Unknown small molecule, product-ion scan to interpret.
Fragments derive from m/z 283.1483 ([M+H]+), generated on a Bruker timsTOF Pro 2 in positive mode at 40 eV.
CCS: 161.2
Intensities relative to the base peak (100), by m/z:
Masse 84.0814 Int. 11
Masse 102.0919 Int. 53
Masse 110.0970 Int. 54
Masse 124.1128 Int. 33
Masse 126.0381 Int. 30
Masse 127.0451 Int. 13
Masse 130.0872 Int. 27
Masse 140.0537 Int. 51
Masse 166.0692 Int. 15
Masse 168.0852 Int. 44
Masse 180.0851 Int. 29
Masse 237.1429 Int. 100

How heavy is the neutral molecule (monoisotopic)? 282.1402
Deduce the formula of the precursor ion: C14H23N2O2S+
What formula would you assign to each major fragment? 237.1429 C13H21N2S+, 180.0851 C10H14NS+, 168.0852 C9H14NS+, 140.0537 C7H10NS+, 126.0381 C6H8NS+, 124.1128 C8H14N+, 110.0970 C7H12N+, 102.0919 C5H12NO+
m/z 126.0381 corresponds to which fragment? C6H8NS+
Losses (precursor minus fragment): CH2O2 (formic acid (or H2O + CO)) to 237.1429
Which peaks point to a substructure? 84.0814 = tetrahydropyridinium (piperidine type)
Anyone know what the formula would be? C14H22N2O2S
Count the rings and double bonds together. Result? 5
Which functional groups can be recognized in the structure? carboxylic acid, tertiary amine, piperidine, thiazole
Structure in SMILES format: CCC(C(=O)O)N1CCCC(c2nc(C)c(C)s2)C1
